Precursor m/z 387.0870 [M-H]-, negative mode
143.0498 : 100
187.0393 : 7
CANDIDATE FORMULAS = C23H16O6 (-1.1 ppm), C15H18ClFN4O5 (-1.8 ppm), C8H17F5N6O4S (-2.4 ppm), C20H17FO7 (-4.0 ppm); 86 CHNOPSFCl formulas within 5 ppm
FORMULA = C23H16O6
GROUPS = carboxylic acid, phenol, benzene ring
SMILES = O=C(O)c1cc2ccccc2c(Cc2c(O)c(C(=O)O)cc3ccccc23)c1O
NAME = Pamoic acid
INSTRUMENT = Orbitrap ID-X
COLLISION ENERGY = 60% (normalized)
